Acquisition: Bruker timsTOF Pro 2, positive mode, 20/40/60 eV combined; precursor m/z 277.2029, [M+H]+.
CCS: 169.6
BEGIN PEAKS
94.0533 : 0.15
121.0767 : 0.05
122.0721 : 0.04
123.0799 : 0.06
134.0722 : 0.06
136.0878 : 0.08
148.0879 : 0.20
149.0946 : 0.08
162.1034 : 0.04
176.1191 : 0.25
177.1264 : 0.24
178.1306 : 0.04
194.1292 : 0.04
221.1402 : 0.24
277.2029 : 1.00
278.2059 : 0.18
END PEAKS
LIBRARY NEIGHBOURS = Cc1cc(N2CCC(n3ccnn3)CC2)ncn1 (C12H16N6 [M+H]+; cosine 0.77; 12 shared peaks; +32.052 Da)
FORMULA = C15H24N4O
FRAGMENTS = 221.1402 C11H17N4O+; 176.1191 C10H14N3+; 148.0879 C8H10N3+; 136.0878 C7H10N3+; 134.0722 C7H8N3+; 123.0799 C8H11O+; 121.0767 C7H9N2+; 94.0533 C5H6N2+
NEUTRAL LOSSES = C4H8 (butene) to 221.1402
GROUPS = amide, piperidine, pyrimidine
SMILES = Cc1nccc(N2CCCCC2C(=O)NC(C)(C)C)n1
